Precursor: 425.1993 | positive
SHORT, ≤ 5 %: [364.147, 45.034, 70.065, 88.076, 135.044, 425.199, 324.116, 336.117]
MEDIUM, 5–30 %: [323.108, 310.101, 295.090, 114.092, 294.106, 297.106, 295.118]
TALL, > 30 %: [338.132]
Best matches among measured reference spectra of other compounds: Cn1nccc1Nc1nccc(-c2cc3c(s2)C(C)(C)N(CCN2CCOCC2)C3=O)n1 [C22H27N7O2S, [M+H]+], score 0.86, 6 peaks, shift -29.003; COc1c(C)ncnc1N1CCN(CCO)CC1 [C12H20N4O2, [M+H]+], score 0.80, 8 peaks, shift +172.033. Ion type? [M+H]+. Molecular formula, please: C23H28N4O2S. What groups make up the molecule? alcohol; methoxy; tertiary amine; benzene ring; piperazine; thiophene; pyrimidine. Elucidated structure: COc1ccc(-c2nc(N3CCN(CCO)CC3)c3c4c(sc3n2)CCCC4)cc1. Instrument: Orbitrap ID-X. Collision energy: NCE 60.
